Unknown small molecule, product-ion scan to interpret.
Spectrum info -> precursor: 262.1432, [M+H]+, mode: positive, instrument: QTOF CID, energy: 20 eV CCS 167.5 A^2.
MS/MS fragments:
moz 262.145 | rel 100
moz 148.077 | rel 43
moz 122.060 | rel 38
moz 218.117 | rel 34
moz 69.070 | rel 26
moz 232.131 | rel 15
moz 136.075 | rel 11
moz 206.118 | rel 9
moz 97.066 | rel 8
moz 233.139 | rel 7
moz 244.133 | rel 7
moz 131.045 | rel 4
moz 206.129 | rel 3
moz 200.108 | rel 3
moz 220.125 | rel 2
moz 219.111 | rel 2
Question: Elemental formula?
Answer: C15H19NO3
Question: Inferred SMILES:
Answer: O=C(Nc1ccc(OC2COC2)cc1)C1CCCC1
